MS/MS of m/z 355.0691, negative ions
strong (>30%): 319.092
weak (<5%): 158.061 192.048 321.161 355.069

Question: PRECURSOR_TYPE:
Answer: [M+Cl]-
Question: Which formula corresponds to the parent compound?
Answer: C16H17FN2O2S
Question: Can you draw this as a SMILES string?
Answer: O=C(NC(c1cccs1)C1CCOCC1)c1cncc(F)c1
Question: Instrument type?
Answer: Orbitrap ID-X
Question: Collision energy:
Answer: 20% (normalized)
